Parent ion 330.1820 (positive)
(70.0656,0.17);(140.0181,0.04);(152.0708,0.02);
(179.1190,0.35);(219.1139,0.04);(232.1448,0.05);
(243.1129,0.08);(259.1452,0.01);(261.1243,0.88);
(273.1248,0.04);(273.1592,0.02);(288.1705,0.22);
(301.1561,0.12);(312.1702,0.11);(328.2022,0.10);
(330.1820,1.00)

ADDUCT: [M+H]+
CANDIDATE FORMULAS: C9H25FN7O3P (+2.0 ppm), C18H23N3O3 (+2.4 ppm), C13H23F4N3O2 (+6.3 ppm), C11H28FN5OS2 (+8.5 ppm), C12H28ClN3O5 (+9.0 ppm); 36 CHNOPSFCl formulas within 10 ppm
FORMULA: C18H23N3O3
NEUTRAL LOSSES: C2H2O (ketene) to 288.1705
RDBE: 9
SMILES: CC(=O)Nc1c(C)ccc(NC(=O)C2CC(=O)N(C3CC3)C2)c1C
NAME: 1-cyclopropyl-N-(3-acetamido-2,4-dimethylphenyl)-5-oxopyrrolidine-3-carboxamide
INSTRUMENT: Bruker timsTOF Pro 2
COLLISION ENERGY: 20 eV
CCS: 171.9
